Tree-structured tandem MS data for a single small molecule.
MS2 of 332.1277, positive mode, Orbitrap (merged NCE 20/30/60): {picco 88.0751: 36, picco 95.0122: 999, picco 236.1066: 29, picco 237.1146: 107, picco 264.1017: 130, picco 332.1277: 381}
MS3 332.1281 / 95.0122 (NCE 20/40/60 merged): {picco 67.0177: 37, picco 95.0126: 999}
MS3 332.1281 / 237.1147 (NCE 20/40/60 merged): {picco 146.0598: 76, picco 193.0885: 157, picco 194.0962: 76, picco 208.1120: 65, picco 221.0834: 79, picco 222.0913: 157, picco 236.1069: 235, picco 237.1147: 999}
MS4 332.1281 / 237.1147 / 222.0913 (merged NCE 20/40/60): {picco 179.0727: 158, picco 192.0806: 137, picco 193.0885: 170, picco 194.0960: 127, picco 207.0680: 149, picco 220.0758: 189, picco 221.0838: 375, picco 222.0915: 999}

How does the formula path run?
C21H18NO3+, minus C16H15NO gives C5H3O2+
C21H18NO3+, minus C5H3O2 gives C16H15NO+, minus CH3 gives C15H12NO+
Question: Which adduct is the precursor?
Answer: [M+H-H2O]+
Question: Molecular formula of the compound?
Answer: C21H19NO4
Question: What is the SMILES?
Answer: Cc1ccc(C(=O)C(C)Oc2cccc(NC(=O)c3ccco3)c2)cc1
